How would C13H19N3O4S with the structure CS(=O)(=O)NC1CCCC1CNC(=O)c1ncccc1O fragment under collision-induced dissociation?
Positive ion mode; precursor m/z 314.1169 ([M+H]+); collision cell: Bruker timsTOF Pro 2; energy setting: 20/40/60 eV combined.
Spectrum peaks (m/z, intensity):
BIG PEAKS (30-100%): 94.029 [C5H4NO+], 122.024 [C6H4NO2+], 314.118 [C13H20N3O4S+]. MID-SIZE PEAKS (5-30%): 79.055 [C6H7+], 81.070 [C6H9+], 98.097 [C6H12N+], 139.050 [C6H7N2O2+], 151.051 [C7H7N2O2+], 193.101 [C7H17N2O2S+], 219.113 [C12H15N2O2+], 296.107 [C13H18N3O3S+]. SMALL PEAKS (0-5%): 112.040, 176.075 [C7H14NO2S+].
